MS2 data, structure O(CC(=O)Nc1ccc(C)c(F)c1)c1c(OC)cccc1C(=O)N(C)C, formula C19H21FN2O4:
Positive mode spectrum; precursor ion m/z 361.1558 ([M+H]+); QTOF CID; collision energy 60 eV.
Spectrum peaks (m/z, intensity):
dominant: 138.072, 151.040
intermediate: 109.046, 136.016, 108.021, 110.053, 111.061, 77.039, 93.034, 123.050, 91.055
minor: 118.066, 83.030, 136.056, 122.039, 164.051
Ion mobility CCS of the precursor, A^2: 186.1
